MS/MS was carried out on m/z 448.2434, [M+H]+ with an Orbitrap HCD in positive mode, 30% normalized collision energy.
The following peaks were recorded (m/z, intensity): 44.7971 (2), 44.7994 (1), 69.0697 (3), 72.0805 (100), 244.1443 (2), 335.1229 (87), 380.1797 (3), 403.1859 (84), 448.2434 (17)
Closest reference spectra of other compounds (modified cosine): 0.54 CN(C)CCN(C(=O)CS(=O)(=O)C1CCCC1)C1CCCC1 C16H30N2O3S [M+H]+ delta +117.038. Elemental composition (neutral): C22H28F3N7. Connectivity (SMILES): CC(C1CC1)n1cnc2c(NCc3cccc(C(F)(F)F)c3)nc(NCCN(C)C)nc21.
